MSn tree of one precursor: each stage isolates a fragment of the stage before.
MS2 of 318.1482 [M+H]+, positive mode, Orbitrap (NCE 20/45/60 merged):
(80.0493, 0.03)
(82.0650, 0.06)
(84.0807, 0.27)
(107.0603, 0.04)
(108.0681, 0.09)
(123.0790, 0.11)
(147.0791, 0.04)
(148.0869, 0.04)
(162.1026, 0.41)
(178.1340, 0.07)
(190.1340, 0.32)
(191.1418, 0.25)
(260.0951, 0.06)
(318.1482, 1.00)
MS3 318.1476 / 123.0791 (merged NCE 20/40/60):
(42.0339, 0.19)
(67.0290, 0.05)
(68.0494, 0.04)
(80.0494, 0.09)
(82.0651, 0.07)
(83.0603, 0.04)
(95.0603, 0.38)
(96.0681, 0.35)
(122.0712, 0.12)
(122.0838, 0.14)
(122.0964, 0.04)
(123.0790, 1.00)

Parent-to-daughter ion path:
C16H21ClN5+, minus C10H12ClN2 gives C6H9N3+
{"formula": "C16H20ClN5", "smiles": "Cc1cc(CNc2ccc(Cl)cn2)nc(N2CCCCC2)n1"}
